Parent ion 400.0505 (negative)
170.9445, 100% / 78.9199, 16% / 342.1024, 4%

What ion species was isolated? [M+HCOO]-. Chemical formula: C14H18BrN3O3. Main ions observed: 170.9445 C6H4BrO-, 78.9199 Br-. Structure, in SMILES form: CC(CNC(=O)N1CCNC(=O)C1)Oc1ccccc1Br. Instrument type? Bruker timsTOF Pro 2. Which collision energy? stepped 20/40/60 eV. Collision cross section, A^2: 186.5.
